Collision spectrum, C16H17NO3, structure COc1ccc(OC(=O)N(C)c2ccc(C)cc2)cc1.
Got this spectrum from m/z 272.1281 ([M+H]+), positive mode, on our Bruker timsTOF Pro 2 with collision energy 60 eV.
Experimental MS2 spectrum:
strong (>30%): 91.054 120.081
medium (5-30%): 65.039 77.039 93.069 104.050 105.057 132.045 133.052
weak (<5%): 79.054 118.065
CCS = 164.2
